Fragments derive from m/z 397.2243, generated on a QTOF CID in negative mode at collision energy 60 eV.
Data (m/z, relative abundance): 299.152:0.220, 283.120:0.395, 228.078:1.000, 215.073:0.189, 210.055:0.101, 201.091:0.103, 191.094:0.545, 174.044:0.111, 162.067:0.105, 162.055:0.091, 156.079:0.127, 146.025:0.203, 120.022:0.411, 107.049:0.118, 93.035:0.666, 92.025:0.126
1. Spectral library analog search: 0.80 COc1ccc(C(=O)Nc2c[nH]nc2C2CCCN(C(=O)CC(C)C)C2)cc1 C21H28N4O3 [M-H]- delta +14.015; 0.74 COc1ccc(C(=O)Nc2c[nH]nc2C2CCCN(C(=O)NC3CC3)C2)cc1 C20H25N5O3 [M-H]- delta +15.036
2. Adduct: [M-H]-
3. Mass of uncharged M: 398.2318
4. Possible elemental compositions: C22H30N4O3 (-0.5 ppm), C21H38Cl2F2 (-0.7 ppm), C15H30N10OS (-2.3 ppm), C16H36Cl2N6O (-3.0 ppm), C22H30F4N2 (-7.4 ppm); 61 CHNOPSFCl formulas within 10 ppm
5. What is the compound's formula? C22H30N4O3
6. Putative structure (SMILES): COc1ccc(C(=O)Nc2c[nH]nc2C2CCCN(C(=O)CCC(C)C)C2)cc1
